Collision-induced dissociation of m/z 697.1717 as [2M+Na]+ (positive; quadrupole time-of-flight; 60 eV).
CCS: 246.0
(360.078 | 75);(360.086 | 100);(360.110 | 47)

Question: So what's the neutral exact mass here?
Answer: 337.0919
Question: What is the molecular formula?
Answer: C15H19N3O2S2
Question: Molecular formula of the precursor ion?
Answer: C30H38N6NaO4S4+
